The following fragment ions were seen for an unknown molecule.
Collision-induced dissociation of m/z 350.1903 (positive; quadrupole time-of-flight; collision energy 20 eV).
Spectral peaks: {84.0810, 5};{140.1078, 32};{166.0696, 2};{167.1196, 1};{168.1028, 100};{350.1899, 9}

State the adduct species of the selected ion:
[M+H]+
What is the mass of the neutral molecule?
349.1824
What's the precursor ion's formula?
C18H28N3O2S+
m/z 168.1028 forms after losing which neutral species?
C9H14N2S
What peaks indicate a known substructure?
84.0810 = tetrahydropyridinium (piperidine type)
So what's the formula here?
C18H27N3O2S
Key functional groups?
amide, piperidine, thiazole
Structure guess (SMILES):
CCC(=O)N1CCCCC1C(=O)NC(C)c1nc2c(s1)CCCC2
